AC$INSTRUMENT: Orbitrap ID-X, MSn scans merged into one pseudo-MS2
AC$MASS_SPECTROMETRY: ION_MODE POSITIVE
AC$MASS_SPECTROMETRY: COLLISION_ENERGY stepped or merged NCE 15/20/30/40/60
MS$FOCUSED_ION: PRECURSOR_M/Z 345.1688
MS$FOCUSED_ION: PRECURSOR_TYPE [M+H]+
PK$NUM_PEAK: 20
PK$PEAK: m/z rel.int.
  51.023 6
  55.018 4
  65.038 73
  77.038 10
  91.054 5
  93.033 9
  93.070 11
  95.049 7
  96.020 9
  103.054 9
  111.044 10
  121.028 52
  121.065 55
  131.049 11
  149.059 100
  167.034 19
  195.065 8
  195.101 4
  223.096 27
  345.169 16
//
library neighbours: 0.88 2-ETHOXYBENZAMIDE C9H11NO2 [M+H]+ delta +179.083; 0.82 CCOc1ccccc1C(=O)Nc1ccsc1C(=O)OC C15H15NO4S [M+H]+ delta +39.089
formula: C20H24O5
precursor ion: C20H25O5+
smiles: CCOc1cc(C(=O)c2ccccc2OCC)c(OCC)cc1OC
